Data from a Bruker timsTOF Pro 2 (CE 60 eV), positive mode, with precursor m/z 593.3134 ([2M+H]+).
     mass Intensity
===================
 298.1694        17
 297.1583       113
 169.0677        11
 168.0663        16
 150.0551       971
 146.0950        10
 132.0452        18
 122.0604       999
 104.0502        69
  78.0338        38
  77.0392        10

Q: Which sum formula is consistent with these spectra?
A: C18H20N2O2
Q: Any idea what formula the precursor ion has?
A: C36H41N4O4+
Q: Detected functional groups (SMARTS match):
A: amide; benzene ring; pyridine
Q: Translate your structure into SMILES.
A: c12cc(C)c(C)cc1N(C(=O)c1ncccc1OCC)CC2
